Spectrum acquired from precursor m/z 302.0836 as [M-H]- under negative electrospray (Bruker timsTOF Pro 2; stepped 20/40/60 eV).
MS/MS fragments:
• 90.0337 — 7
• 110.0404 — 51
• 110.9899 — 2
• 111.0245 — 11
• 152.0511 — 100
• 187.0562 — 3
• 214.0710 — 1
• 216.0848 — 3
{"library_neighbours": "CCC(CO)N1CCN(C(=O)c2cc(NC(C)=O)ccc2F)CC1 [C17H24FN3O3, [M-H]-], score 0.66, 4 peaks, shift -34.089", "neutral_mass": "303.0907", "formula": "C16H14FNO4", "fragments": "216.0848 C13H11FNO-, 90.0337 C6H4N-", "smiles": "O=C(O)CC(=O)NCc1ccccc1Oc1cccc(F)c1"}
